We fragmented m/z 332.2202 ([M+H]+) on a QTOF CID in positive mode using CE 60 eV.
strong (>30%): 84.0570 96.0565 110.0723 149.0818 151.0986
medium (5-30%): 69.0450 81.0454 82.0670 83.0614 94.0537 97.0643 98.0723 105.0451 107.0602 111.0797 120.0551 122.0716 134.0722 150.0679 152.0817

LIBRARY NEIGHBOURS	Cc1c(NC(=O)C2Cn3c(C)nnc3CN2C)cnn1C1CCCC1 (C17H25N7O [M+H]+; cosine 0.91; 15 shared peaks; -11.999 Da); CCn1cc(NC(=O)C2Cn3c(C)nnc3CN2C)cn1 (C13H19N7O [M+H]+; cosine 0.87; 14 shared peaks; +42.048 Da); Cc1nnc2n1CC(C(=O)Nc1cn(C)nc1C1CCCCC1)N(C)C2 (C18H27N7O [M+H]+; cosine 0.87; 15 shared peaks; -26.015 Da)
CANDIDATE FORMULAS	C18H28F3NO (+1.9 ppm), C16H25N7O (+2.6 ppm), C15H29N3O5 (+6.6 ppm), C17H30FNO4 (-8.9 ppm); 16 CHNOPSFCl formulas within 10 ppm
FORMULA	C16H25N7O
SMILES	Cc1c(NC(=O)C2Cn3c(C)nnc3CN2C)cnn1CC(C)C
